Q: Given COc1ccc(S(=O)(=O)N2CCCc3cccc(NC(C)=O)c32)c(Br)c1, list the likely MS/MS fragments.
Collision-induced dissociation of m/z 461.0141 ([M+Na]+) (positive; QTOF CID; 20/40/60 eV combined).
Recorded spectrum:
productMz: 130.064 int: 0.11 id: C7H9NNa+
productMz: 147.091 int: 0.17 id: C9H11N2+
productMz: 190.110 int: 0.03
productMz: 194.079 int: 0.04
productMz: 195.087 int: 0.02
productMz: 195.091 int: 0.04
productMz: 196.061 int: 0.45
productMz: 196.096 int: 0.02
productMz: 197.068 int: 0.23 id: C10H10N2NaO+
productMz: 211.085 int: 1.00 id: C11H12N2NaO+
productMz: 461.015 int: 0.73 id: C18H19BrN2NaO4S+
